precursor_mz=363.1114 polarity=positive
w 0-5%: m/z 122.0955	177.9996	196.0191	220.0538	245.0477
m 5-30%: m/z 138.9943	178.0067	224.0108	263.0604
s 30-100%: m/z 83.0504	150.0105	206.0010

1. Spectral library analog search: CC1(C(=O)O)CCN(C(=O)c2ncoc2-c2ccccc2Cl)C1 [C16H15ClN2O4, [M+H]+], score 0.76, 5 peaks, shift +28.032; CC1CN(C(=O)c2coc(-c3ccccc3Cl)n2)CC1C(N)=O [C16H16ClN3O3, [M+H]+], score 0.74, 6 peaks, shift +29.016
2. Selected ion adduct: [M+H]+
3. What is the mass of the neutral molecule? 362.1033
4. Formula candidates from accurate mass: C11H25Cl2N4O3P (0.0 ppm), C18H19ClN2O4 (+2.2 ppm), C16H15FN4O5 (+4.1 ppm), C19H17F3N2S (-6.4 ppm); 115 CHNOPSFCl formulas within 10 ppm
5. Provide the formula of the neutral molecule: C18H19ClN2O4
6. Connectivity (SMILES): CC1CN(C(=O)c2coc(-c3ccccc3Cl)n2)CC2(CCOC2)O1
7. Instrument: Bruker timsTOF Pro 2
8. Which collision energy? 40 eV
9. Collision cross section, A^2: 259.9
